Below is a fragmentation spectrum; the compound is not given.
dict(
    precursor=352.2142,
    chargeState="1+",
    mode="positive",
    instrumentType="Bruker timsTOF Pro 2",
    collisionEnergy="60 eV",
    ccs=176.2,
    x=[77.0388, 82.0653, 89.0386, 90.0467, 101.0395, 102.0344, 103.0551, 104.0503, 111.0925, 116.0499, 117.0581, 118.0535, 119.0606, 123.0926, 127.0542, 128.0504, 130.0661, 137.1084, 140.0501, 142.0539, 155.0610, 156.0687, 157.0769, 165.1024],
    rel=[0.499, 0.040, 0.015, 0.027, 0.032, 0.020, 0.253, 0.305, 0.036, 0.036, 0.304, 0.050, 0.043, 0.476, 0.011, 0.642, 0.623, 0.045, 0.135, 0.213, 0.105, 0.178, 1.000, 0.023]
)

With [M+H]+ as the ion type, we get M = 352.2142 - 1.0073 = 351.2069.
Candidates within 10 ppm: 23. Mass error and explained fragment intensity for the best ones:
C17H26FN5O2 -0.4 ppm, 95%
C18H30N3O2P -1.8 ppm, 95%
C20H25N5O +2.9 ppm, 100%
C17H29N5OS -6.7 ppm, 95%
With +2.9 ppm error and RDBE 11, C20H25N5O fits the fragments better than the alternatives.
Fragment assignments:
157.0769 C10H9N2+, loss of C10H17N3O
128.0504 C9H6N+, loss of C11H20N4O
123.0926 C7H11N2+, loss of C13H15N3O
104.0503 C7H6N+, loss of C13H20N4O
77.0388 C6H5+, loss of C14H21N5O; phenyl
Likely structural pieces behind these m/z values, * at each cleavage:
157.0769 *Cc1cnn(-c2ccccc2)c1
123.0926 *Cc1c(C)nn(C)c1C
77.0388 *c1ccccc1
Answer: C20H25N5O, Cc1nn(C)c(C)c1CCC(=O)N(C)Cc1cnn(-c2ccccc2)c1
